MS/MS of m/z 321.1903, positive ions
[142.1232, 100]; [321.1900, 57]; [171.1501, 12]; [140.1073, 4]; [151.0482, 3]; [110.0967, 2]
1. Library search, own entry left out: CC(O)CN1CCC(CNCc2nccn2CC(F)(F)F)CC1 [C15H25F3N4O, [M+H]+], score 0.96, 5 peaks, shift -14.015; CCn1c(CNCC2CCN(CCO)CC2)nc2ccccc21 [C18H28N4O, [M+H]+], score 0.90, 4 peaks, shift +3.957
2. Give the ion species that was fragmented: [M+H]+
3. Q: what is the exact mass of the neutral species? 320.1824
4. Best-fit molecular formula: C14H23F3N4O
5. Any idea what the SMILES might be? OCCN1CCC(CNCc2nccn2CC(F)(F)F)CC1
6. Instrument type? Bruker timsTOF Pro 2
7. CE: 20 eV
8. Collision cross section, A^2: 165.3
